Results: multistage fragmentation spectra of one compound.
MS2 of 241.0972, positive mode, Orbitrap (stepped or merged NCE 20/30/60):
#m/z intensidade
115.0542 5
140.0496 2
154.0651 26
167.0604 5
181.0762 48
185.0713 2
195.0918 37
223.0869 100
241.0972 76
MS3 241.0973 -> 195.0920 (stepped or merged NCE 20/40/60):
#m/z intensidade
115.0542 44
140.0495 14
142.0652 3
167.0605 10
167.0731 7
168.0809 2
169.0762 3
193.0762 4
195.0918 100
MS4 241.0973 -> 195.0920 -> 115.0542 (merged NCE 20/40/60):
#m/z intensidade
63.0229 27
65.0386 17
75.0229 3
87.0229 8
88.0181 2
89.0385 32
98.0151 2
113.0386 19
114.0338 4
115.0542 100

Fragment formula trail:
C14H13N2O2+ -(CH2O2)-> C13H11N2+
1. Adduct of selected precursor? [M+H]+
2. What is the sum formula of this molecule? C14H12N2O2
3. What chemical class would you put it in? Alkaloids and derivatives > Harmala alkaloids
4. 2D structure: n1ccc2c([nH]c3ccccc32)c1CCC(=O)O
5. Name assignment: 3-(9H-pyrido(3,4-b)indol-1-yl)propanoic acid
